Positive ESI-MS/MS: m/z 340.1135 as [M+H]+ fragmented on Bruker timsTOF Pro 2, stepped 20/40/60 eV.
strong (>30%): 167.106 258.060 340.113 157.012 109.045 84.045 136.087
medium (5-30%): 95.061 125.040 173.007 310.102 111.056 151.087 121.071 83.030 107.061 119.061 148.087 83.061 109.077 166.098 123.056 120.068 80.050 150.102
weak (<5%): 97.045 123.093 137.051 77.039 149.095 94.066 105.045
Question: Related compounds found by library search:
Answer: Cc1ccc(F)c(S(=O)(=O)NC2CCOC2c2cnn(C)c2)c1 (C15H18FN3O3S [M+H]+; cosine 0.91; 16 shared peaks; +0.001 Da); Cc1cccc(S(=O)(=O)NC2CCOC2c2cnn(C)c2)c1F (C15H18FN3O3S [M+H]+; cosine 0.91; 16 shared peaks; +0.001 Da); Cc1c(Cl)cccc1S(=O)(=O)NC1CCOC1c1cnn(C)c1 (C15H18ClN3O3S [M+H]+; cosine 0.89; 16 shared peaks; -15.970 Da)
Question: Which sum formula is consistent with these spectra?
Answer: C15H18FN3O3S
Question: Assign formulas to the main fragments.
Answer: 258.060 C11H13FNO3S+; 157.012 C7H6FOS+; 136.087 C7H10N3+; 109.045 C7H6F+; 84.045 C4H6NO+
Question: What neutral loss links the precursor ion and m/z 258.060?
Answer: C4H6N2
Question: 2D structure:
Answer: Cc1ccc(S(=O)(=O)NC2CCOC2c2cnn(C)c2)c(F)c1
Question: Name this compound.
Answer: 2-fluoro-4-methyl-N-[(2R,3S)-2-(1-methyl-1H-pyrazol-4-yl)oxolan-3-yl]benzene-1-sulfonamide
